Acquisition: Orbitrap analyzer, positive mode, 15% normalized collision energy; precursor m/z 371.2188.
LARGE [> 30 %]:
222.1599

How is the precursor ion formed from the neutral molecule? [M+H]+
Formula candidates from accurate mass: C19H26N6O2 (-0.5 ppm), C16H30ClF3N4 (+1.1 ppm), C27H27F (+5.0 ppm); 26 CHNOPSFCl formulas within 5 ppm
Composition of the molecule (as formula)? C19H26N6O2
Product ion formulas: 222.1599 C12H20N3O+
Unsaturation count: 10
Putative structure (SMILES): n1c(OCC2CCN(Cc3nc(C(C)C)no3)CC2)ccc2nc(C)cn12
